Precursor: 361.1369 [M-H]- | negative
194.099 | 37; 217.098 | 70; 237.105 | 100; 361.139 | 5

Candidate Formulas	C19H20F2N2O3 (-0.1 ppm), C9H27ClN8OS2 (+1.1 ppm), C16H27ClF4S (-4.5 ppm); 90 CHNOPSFCl formulas within 10 ppm
Formula	C19H20F2N2O3
Rdbe	10
Name	N-[(3-fluoro-4-hydroxyphenyl)methyl]-2-(2-fluorophenyl)-2-(morpholin-4-yl)acetamide
Smiles	O=C(NCc1ccc(O)c(F)c1)C(c1ccccc1F)N1CCOCC1
Instrument	Bruker timsTOF Pro 2
Collision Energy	20 eV
Ccs	189.0
